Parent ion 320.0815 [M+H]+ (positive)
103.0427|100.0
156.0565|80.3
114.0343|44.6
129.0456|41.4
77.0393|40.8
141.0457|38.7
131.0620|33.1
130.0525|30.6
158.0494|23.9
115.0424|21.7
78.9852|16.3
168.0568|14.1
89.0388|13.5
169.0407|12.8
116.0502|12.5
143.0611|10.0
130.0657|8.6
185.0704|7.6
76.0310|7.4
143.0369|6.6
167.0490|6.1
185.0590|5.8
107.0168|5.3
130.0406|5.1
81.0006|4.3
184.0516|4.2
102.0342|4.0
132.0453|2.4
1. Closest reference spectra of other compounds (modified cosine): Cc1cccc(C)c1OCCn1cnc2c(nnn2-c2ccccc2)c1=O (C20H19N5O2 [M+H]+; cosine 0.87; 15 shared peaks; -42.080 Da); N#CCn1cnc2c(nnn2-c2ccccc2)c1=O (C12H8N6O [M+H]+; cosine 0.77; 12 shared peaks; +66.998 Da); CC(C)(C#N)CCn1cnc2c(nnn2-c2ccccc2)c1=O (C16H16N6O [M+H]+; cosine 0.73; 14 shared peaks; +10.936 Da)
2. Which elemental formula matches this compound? C13H13N5O3S
3. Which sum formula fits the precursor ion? C13H14N5O3S+
4. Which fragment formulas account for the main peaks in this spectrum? 78.9852 CH3O2S+, 77.0393 C6H5+, 76.0310 C6H4+
5. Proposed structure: CS(=O)(=O)CCn1cnc2c(nnn2-c2ccccc2)c1=O
6. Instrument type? Bruker timsTOF Pro 2
7. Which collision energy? 60 eV
8. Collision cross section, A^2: 169.0
